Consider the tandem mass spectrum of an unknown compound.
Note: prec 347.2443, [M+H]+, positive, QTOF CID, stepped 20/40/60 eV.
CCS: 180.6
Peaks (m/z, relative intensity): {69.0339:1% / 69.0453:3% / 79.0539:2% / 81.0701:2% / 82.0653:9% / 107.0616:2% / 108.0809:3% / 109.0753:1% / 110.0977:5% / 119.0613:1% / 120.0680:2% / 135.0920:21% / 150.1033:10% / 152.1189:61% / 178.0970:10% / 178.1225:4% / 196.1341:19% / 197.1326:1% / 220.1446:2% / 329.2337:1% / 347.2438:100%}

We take [M+H]+, so the intact neutral weighs 347.2443 - 1.0073 = 346.2370 Da.
Even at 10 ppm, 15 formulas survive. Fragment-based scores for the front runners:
C19H30N4O2 +0.4 ppm, 100%
C12H30N10S -1.6 ppm, 90%
C12H27FN10O +4.9 ppm, 99%
C15H26N10 +8.2 ppm, 87%
Parsimony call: C19H30N4O2 (+0.4 ppm, RDBE 7) beats C12H27FN10O, which covers the fragments equally but needs more heteroatom kinds.
Fragment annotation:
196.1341 C11H18NO2+, loss of C8H13N3
178.1225 C11H16NO+, loss of C8H15N3O
178.0970 C9H12N3O+, loss of C10H19NO
152.1189 C8H14N3+, loss of C11H17NO2
150.1033 C8H12N3+, loss of C11H19NO2
135.0920 C8H11N2+, loss of C11H20N2O2
110.0977 C7H12N+, loss of C12H19N3O2
108.0809 C7H10N+, loss of C12H21N3O2
82.0653 C5H8N+, loss of C14H23N3O2
Substructures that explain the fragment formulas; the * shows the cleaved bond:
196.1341 *C(=O)C1CCOC1CC1CCNCC1
178.0970 *C(=O)N1CCC(c2ncc[nH]2)CC1
152.1189 *N1CCC(c2ncc[nH]2)CC1
150.1033 *N1CCC(c2ncc[nH]2)CC1
Name: 4-(1H-imidazol-2-yl)-1-[(2R,3R)-2-[(piperidin-4-yl)methyl]oxolane-3-carbonyl]piperidine; Formula: C19H30N4O2; SMILES: O=C(C1CCOC1CC1CCNCC1)N1CCC(c2ncc[nH]2)CC1
